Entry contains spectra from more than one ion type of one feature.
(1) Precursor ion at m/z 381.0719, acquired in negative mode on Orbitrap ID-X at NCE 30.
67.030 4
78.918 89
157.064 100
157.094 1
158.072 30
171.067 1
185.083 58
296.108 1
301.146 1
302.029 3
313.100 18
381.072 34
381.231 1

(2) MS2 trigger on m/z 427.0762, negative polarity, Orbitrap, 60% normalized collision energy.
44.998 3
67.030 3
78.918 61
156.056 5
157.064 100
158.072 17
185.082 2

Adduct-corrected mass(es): 382.0792 from 381.0719 as [M-H]-, 382.0780 from 427.0762 as [M+HCOO]-.
{"formula": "C19H19BrN4", "fragments": "from the [M+HCOO]- precursor, 158.072 C9H8N3-; 157.064 C9H7N3-; 156.056 C9H6N3-; 78.918 Br-", "smiles": "Brc1cccc(C2(CNC(c3cccnc3)c3ncc[nH]3)CC2)c1"}
